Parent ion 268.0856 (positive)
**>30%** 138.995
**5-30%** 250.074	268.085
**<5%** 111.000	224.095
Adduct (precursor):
[M+H]+
Which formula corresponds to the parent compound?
C12H14ClN3O2
Peak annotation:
250.074 C12H13ClN3O+; 111.000 C6H4Cl+
What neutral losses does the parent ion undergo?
H2O (water) to 250.074
Any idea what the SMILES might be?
CC(CO)N(C)c1nnc(-c2cccc(Cl)c2)o1
Instrument:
Bruker timsTOF Pro 2
Which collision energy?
20 eV
